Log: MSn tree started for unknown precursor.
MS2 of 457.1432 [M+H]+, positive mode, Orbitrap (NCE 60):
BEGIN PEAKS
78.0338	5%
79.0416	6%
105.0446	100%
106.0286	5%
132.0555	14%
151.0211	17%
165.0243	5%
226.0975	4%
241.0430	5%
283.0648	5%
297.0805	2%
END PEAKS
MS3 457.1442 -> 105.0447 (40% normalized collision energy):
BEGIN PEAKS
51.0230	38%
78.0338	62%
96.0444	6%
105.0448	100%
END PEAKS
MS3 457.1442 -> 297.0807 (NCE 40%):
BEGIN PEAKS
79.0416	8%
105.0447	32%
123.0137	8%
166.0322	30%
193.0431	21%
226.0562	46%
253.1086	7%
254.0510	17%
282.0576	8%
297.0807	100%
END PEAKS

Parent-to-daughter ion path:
C24H21N6O2S+ -(C9H8N2O)-> C15H13N4OS+
{"formula": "C24H20N6O2S", "smiles": "COc1ccc(-n2c(SCc3nc(-c4ccc(C)cc4)no3)nnc2-c2ccncc2)cc1", "name": "JW74"}
